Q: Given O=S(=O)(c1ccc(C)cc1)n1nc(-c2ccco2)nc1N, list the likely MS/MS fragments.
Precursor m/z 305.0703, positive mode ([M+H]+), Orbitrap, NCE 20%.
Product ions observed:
Intense (>30%) at m/z 150.0536 [C6H6N4O+],155.0161 [C7H7O2S+],305.0705 [C13H13N4O3S+].
Moderate (5-30%) at m/z 109.0647,119.0603.
Faint (<5%) at m/z 91.0546 [C7H7+].
